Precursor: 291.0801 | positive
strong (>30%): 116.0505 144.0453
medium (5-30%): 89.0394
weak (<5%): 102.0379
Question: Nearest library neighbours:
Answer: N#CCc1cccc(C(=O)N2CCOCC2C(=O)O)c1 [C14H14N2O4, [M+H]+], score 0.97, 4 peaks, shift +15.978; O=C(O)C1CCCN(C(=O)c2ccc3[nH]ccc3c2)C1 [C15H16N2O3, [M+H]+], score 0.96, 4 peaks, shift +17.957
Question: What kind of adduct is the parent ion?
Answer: [M+H]+
Question: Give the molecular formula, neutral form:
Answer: C14H14N2O3S
Question: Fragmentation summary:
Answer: 144.0453 C9H6NO+; 116.0505 C8H6N+
Question: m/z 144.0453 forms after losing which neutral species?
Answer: C5H9NO2S
Question: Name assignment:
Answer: 3-(1H-indole-7-amido)thiolane-3-carboxylic acid
Question: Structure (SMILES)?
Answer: O=C(NC1(C(=O)O)CCSC1)c1cccc2cc[nH]c12
Question: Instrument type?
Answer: Bruker timsTOF Pro 2
Question: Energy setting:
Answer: stepped 20/40/60 eV
Question: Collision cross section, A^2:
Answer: 163.7
